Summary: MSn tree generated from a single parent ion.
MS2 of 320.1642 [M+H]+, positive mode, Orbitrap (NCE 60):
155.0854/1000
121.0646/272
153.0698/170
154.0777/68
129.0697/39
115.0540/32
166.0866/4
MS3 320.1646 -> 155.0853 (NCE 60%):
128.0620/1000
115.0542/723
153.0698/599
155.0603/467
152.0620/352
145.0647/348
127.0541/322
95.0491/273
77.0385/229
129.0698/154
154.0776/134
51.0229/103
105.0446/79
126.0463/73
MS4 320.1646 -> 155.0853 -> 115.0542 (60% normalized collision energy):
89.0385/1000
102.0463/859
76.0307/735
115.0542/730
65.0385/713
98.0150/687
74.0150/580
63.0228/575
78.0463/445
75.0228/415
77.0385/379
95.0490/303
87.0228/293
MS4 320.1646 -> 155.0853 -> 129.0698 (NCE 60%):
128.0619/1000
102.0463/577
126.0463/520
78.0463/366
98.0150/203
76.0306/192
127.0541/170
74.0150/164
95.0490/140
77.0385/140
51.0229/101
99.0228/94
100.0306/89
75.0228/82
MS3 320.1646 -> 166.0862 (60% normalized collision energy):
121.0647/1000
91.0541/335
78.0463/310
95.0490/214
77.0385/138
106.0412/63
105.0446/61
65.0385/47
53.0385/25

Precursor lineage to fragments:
C21H22NO2+ -(C9H11NO2)-> C12H11+ -(C3H4)-> C9H7+
C21H22NO2+ -(C9H11NO2)-> C12H11+ -(C2H2)-> C10H9+
C21H22NO2+ -(C12H10)-> C9H12NO2+
1. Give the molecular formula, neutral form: C21H21NO2
2. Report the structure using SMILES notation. COc1ccc(CC(=O)NC(C)c2ccc3ccccc3c2)cc1
3. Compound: 2-(4-methoxyphenyl)-N-[1-(2-naphthyl)ethyl]acetamide
